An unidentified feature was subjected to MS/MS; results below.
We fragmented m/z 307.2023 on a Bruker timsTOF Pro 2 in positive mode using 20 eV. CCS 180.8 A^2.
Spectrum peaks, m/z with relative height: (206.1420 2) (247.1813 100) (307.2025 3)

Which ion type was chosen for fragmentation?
[M+H]+
Molecular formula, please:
C17H26N2O3
Proposed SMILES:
CCC(Nc1ccc(C)c(NC(=O)C(C)(C)C)c1)C(=O)OC
